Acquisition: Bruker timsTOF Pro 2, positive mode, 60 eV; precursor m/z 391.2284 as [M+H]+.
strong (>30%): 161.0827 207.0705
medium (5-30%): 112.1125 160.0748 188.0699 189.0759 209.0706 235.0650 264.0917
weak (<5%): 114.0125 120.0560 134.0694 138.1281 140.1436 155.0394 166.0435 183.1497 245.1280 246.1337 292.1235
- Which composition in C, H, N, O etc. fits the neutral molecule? C19H30N6OS
- Assigned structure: CSc1nc2nc(C)c(CC(=O)NCCCN3CCCCC3C)c(C)n2n1
